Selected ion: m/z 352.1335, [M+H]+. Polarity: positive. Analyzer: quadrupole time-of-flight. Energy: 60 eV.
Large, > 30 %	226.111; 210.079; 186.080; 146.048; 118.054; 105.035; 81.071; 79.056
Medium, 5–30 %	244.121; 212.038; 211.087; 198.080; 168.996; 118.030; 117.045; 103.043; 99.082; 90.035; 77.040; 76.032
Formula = C16H21N3O4S
Smiles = CN(C)S(=O)(=O)c1cccc(-c2nnc(C3(C)CCOCC3)o2)c1
